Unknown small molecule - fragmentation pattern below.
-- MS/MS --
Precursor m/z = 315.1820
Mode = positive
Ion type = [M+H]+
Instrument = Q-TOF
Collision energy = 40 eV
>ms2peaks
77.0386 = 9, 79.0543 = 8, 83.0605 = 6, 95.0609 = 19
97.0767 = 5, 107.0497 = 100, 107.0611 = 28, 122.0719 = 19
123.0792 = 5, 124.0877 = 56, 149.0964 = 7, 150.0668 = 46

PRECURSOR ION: C17H23N4O2+
DIAGNOSTIC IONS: 77.0386 = phenyl
FORMULA: C17H22N4O2
GROUPS: urea, benzene ring, pyrimidine
SMILES: Cc1nccc(CNC(=O)NCc2ccccc2OC(C)C)n1
